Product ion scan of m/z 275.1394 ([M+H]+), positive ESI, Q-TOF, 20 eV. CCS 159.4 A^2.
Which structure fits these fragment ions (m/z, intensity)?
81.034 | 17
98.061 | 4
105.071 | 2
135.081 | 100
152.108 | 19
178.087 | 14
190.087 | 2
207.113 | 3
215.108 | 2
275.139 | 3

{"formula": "C15H18N2O3", "rdbe": "8", "smiles": "C(NC(=O)NCCc1ccccc1OC)c1ccco1"}
